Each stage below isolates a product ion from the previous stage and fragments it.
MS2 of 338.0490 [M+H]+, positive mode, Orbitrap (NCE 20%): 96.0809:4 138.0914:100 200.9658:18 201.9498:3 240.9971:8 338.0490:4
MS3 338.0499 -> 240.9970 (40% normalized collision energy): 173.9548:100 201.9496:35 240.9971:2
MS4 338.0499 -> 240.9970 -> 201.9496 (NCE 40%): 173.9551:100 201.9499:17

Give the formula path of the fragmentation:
C14H17BrN3O2+ -(C5H7NO)-> C9H10BrN2O+
Best-fit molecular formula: C14H16BrN3O2. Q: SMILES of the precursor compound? Cc1noc(C)c1C(C)(C)NC(=O)c1ccc(Br)cn1.
